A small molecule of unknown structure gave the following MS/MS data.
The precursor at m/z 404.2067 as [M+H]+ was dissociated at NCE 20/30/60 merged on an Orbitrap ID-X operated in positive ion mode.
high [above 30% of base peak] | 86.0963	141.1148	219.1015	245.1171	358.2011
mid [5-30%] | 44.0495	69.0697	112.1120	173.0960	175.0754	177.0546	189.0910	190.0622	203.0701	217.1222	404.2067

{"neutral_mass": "403.1995", "precursor_ion": "C22H30NO6+", "neutral_losses": "CH2O2 (formic acid (or H2O + CO)) to 358.2011", "formula": "C22H29NO6", "rdbe": "9", "smiles": "OC(=O)C(NC(=O)C(C)Oc1ccc2c(CCC)cc(=O)oc2c1C)C(C)CC", "name": "EiM07-16925"}
